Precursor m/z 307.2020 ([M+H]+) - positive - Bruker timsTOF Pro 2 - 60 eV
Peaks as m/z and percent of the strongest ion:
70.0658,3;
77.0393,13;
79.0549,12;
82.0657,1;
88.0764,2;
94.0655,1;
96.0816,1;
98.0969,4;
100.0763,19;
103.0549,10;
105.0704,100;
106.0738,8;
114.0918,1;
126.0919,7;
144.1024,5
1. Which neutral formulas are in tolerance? C10H26N8OS (-1.0 ppm), C17H26N2O3 (+1.2 ppm), C15H31O4P (-4.2 ppm), C17H29ClF2 (+7.0 ppm), C14H30N2O3S (-9.8 ppm); 14 CHNOPSFCl formulas within 10 ppm
2. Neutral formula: C17H26N2O3
3. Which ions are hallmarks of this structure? 100.0763 = methylene-morpholinium; 77.0393 = phenyl
4. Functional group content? amide; alcohol; tertiary amine; benzene ring; morpholine
5. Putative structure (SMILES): Cc1cccc(CC(=O)N(C)CC(O)CN2CCOCC2)c1
